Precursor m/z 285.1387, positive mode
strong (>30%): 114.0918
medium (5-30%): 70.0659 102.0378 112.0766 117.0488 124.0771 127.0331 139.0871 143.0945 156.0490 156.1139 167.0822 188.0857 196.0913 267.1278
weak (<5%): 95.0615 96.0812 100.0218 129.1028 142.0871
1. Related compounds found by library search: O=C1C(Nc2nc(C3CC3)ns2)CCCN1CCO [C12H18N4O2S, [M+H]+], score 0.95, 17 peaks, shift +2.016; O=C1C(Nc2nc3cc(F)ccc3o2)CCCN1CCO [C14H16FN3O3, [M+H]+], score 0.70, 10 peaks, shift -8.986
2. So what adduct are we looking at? [M+H]+
3. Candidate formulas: C12H17F5N2 (+0.8 ppm), C12H20N4O2S (+2.6 ppm), C11H25ClN2O2S (-3.9 ppm), C19H21Cl (-6.2 ppm); 24 CHNOPSFCl formulas within 10 ppm
4. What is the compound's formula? C12H20N4O2S
5. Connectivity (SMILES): CC(C)c1nsc(NC2CCCN(CCO)C2=O)n1
6. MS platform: Bruker timsTOF Pro 2
7. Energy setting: 40 eV
8. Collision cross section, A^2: 165.0
